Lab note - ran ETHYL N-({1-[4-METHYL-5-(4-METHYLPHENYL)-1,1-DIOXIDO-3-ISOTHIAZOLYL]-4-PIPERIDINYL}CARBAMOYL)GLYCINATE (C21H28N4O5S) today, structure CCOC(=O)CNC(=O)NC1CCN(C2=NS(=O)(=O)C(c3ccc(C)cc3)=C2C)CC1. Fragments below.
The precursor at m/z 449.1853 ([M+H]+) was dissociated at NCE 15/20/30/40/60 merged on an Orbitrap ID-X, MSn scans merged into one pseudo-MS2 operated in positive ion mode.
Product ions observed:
* 80.049; 4.6
* 104.070; 7.3
* 109.076; 3.9
* 118.065; 3.6
* 128.062; 3.5
* 131.085; 2.2
* 143.085; 2.8
* 160.112; 3.4
* 165.102; 4.2
* 228.113; 3.9
* 239.154; 4.1
* 282.160; 43.3
* 303.116; 2.3
* 320.142; 2.6
* 346.122; 100.0
* 449.184; 3.4
